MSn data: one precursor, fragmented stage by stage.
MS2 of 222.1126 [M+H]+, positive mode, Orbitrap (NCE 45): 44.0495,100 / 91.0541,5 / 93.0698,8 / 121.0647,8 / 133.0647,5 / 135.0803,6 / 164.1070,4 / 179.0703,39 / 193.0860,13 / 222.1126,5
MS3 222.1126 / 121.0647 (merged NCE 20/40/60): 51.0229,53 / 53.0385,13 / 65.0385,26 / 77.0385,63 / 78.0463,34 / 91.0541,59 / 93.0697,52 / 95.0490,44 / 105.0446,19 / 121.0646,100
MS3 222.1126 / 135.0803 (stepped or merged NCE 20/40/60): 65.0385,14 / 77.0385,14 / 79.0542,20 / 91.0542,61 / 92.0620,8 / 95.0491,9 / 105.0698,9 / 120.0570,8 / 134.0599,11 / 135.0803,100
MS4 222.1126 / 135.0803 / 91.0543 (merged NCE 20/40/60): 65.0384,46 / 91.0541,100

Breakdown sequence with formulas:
C12H16NO3+, minus C4H7NO2 gives C8H9O+
C12H16NO3+, minus C3H5NO2 gives C9H11O+, minus C2H4O gives C7H7+
Question: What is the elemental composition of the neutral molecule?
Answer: C12H15NO3
Question: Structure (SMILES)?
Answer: COc1c2c(cc3c1OCO3)CCN(C)C2
Question: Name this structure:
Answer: Hydrocotarnine
